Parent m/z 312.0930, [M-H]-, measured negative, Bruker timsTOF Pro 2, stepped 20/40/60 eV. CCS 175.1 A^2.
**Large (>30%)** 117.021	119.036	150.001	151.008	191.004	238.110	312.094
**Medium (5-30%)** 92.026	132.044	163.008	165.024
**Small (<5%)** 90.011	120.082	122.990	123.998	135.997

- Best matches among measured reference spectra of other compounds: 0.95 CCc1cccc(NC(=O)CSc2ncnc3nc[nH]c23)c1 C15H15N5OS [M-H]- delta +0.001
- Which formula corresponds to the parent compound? C15H15N5OS
- Determine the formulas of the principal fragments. 191.004 C7H3N4OS-, 165.024 C6H5N4S-, 163.008 C6H3N4S-, 151.008 C5H3N4S-, 132.044 C8H6NO-, 119.036 C5H3N4-, 117.021 C5HN4-
- What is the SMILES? Cc1cc(C)cc(NC(=O)CSc2ncnc3nc[nH]c23)c1
